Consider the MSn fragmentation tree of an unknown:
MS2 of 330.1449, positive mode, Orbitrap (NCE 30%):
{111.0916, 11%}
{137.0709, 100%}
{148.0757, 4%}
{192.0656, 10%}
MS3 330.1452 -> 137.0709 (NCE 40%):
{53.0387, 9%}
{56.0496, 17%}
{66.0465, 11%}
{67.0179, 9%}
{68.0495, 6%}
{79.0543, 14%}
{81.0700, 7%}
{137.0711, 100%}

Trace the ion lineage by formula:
C17H20N3O4+ -(C10H11NO3)-> C7H9N2O+
Question: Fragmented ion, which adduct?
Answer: [M+H]+
Question: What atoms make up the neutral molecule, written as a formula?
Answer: C17H19N3O4
Question: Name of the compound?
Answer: 4-(1,3,5-trimethyl-1H-pyrazole-4-carbonyl)-2,3,4,5-tetrahydro-1,4-benzoxazepine-5-carboxylic acid
Question: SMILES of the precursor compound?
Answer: c1(C)c(C(=O)N2CCOc3ccccc3C2C(=O)O)c(C)nn1C
